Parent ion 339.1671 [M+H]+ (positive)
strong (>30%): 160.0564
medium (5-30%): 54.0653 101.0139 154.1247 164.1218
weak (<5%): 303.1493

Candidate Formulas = C16H18N8O (-1.6 ppm), C18H21F3N2O (-2.3 ppm), C13H27N2O6P (-2.5 ppm), C16H26F3O2P (-7.2 ppm); 44 CHNOPSFCl formulas within 10 ppm
Formula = C18H21F3N2O
Groups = amide, primary amine, benzene ring, trifluoromethyl
Smiles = NC1CC2CC(C(=O)N3CCc4cc(C(F)(F)F)ccc4C3)CC12
Instrument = Bruker timsTOF Pro 2
Collision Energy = stepped 20/40/60 eV
Ccs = 204.1
